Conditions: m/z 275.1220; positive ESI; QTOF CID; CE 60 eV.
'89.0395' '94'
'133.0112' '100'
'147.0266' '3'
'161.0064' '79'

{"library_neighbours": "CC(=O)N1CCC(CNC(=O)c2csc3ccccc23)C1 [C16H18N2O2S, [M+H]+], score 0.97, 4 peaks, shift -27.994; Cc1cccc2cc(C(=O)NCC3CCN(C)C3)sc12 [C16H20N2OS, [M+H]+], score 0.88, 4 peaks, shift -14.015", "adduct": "[M+H]+", "formula": "C15H18N2OS", "smiles": "CC1(N)CCN(C(=O)c2csc3ccccc23)CC1"}
